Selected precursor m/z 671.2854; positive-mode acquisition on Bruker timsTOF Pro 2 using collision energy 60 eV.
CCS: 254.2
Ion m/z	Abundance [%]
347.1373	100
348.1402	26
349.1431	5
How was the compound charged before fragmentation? [2M+Na]+
Uncharged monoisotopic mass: 324.1474
Formula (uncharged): C19H20N2O3
